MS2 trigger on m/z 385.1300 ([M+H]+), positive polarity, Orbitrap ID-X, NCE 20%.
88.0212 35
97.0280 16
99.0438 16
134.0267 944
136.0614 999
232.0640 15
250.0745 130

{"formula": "C14H20N6O5S", "class": "Nucleosides, nucleotides, and analogues > 5-deoxyribonucleosides > 5-deoxy-5-thionucleosides", "name": "S-adenosylhomocysteine", "smiles": "Nc1ncnc2c1ncn2C1OC(CSCCC(N)C(=O)O)C(O)C1O", "main_family": "Hominidae"}
